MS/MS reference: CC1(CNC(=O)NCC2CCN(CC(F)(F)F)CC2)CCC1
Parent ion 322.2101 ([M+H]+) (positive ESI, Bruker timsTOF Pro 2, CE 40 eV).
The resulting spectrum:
112.038 36 C3H5F3N+
126.053 76 C4H7F3N+
138.053 29 C5H7F3N+
180.100 999 C8H13F3N+
223.106 128 C9H14F3N2O+
Ion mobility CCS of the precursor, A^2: 173.7
